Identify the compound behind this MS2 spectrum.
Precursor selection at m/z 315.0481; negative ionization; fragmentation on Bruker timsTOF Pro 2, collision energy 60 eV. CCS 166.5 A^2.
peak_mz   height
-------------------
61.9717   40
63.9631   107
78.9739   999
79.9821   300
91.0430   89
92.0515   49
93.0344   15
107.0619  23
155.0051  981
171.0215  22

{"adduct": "[M-H]-", "neutral_mass": "316.0551", "precursor_ion": "C12H15N2O4S2-", "fragments": "155.0051 C6H5NO2S-, 79.9821 H2NO2S-, 78.9739 HNO2S-, 63.9631 O2S-, 61.9717 NOS-", "formula": "C12H16N2O4S2", "rdbe": "6", "groups": "sulfonamide; benzene ring", "name": "3-[(4-methyl-1,2,3,6-tetrahydropyridin-1-yl)sulfonyl]benzene-1-sulfonamide", "smiles": "CC1=CCN(S(=O)(=O)c2cccc(S(N)(=O)=O)c2)CC1"}
